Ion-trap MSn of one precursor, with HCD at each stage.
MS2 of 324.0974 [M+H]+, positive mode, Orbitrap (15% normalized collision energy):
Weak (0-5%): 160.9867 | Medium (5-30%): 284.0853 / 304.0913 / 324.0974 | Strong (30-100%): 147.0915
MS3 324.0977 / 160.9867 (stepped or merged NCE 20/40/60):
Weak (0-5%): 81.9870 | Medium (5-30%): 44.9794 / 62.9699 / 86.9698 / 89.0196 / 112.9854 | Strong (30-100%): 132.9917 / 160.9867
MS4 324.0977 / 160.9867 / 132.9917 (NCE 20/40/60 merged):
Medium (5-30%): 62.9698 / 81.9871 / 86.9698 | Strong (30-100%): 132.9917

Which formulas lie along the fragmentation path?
C15H16F2N3OS+, minus C9H13N3 gives C6H3F2OS+, minus CO gives C5H3F2S+
- Top-ranked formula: C15H15F2N3OS
- Write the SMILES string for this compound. Cc1ccnc(C(NC(=O)c2ccsc2C(F)F)C2CC2)n1
